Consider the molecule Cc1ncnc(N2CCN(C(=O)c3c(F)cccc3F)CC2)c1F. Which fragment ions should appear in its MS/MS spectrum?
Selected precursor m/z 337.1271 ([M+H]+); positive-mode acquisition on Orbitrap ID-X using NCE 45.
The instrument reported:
70.065,5 "C4H8N+"
141.015,41 "C7H3F2O+"
154.077,3 "C7H9FN3+"
190.066,3 "C11H9FNO+"
210.073,100 "C11H10F2NO+"
337.127,15 "C16H16F3N4O+"
